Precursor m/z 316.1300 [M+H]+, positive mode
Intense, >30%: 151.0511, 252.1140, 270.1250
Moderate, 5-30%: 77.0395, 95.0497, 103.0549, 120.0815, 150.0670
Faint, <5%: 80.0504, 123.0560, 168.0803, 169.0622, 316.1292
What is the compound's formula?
C16H17N3O4
Major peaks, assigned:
270.1250 C15H16N3O2+, 252.1140 C15H14N3O+, 151.0511 C7H7N2O2+, 150.0670 C7H8N3O+, 123.0560 C6H7N2O+, 120.0815 C8H10N+, 103.0549 C8H7+, 77.0395 C6H5+
Structural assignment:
C(=O)(O)C(Cc1ccccc1)NC(=O)c1c(C)c(C)n[nH]c1=O
Which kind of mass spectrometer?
Bruker timsTOF Pro 2
Collision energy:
20/40/60 eV combined
Collision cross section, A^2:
248.8
